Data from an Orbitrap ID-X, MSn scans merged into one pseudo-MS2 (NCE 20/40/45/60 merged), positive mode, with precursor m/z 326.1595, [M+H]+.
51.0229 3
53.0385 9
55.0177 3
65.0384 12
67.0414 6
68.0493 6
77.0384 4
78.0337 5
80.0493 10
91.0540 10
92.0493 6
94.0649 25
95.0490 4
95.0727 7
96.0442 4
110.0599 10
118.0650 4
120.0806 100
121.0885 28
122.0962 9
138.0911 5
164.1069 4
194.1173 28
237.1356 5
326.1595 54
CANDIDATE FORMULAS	C16H23NO6 (-1.0 ppm), C11H24ClN5O4 (+1.7 ppm), C13H24FNO7 (-4.5 ppm); 15 CHNOPSFCl formulas within 5 ppm
FORMULA	C16H23NO6
FRAGMENTS	237.1356 C13H19NO3+
CLASS	Organoheterocyclic compounds / Pyrrolizines
NAME	monocrotaline
SMILES	CC1C(=O)OC2CCN3CC=C(COC(=O)C(C)(O)C1(C)O)C23
MAIN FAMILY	Fabaceae
